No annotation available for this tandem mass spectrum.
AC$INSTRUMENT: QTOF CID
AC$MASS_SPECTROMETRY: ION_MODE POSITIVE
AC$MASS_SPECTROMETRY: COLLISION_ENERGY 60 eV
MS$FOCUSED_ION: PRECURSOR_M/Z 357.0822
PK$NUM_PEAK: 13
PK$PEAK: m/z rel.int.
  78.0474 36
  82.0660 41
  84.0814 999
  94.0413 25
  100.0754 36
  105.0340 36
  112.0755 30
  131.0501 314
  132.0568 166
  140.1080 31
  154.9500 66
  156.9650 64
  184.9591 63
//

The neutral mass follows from [M+H]+ as 357.0822 - 1.0073 = 356.0749 Da.
The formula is C15H21BrN2O3 (+3.8 ppm, RDBE 6).
Explained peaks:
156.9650 C6H6Br+, loss of C9H16N2O3
154.9500 C6H4Br+, loss of C9H18N2O3
132.0568 C9H8O+, loss of C6H14BrN2O2
131.0501 C9H7O+, loss of C6H15BrN2O2
84.0814 C5H10N+, loss of C10H12BrNO3; tetrahydropyridinium (piperidine type)
Rough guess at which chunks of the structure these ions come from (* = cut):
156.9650 *c1ccccc1Br
154.9500 *c1ccccc1Br
84.0814 *C1CCCNC1
It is N-[3-(2-bromophenoxy)-2-hydroxypropyl]piperidine-3-carboxamide, C15H21BrN2O3; SMILES string O=C(NCC(O)COc1ccccc1Br)C1CCCNC1.
